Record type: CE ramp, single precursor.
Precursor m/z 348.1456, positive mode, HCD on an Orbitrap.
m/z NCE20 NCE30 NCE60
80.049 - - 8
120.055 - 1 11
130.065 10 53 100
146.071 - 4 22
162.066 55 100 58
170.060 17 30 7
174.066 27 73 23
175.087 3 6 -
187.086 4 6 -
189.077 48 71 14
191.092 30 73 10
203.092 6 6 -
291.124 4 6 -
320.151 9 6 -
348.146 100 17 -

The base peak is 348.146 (C19H18N5O2+) when the collision energy is low and 130.065 (C9H8N+) when it is high.
Anyone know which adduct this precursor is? [M+H]+
Composition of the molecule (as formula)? C19H17N5O2
In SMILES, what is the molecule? O=C(Cc1c[nH]c2ccccc12)N1CCc2nc3cc[nH]n3c(=O)c2C1
